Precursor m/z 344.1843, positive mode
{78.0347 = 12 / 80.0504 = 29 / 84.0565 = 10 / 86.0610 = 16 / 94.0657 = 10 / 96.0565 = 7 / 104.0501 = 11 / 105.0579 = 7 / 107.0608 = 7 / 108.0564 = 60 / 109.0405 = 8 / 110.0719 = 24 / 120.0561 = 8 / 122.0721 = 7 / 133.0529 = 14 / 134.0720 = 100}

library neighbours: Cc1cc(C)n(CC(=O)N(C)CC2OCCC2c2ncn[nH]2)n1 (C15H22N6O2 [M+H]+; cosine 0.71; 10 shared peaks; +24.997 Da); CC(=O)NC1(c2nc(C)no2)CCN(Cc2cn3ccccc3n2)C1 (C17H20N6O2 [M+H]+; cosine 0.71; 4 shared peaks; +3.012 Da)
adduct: [M+H]+
candidate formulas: C16H21N7O2 (+3.9 ppm), C10H26FN7O3S (-9.2 ppm), C18H30ClNOS (+9.8 ppm); 39 CHNOPSFCl formulas within 10 ppm
formula: C16H21N7O2
precursor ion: C16H22N7O2+
fragments: 134.0720 C7H8N3+, 133.0529 C6H5N4+, 110.0719 C5H8N3+, 108.0564 C5H6N3+, 94.0657 C6H8N+, 86.0610 C4H8NO+, 80.0504 C5H6N+, 78.0347 C5H4N+
smiles: COC1CC(c2nc(C)n[nH]2)N(Cc2cc(-c3cnn(C)c3)no2)C1
instrument: Bruker timsTOF Pro 2
collision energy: 60 eV
